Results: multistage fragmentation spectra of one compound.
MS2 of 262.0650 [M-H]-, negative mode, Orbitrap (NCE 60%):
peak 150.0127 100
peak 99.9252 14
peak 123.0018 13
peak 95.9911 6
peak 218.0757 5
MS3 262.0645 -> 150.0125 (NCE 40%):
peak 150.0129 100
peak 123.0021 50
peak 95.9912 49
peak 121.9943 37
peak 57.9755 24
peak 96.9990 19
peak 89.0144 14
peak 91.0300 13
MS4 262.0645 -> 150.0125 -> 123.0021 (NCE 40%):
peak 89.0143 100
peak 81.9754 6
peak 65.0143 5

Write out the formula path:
C12H12N3O2S- -(C6H8O2)-> C6H4N3S- -(CHN)-> C5H3N2S-
Q: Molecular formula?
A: C12H13N3O2S
Q: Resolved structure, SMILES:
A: O=C(O)C1CCCN(c2ncnc3sccc23)C1
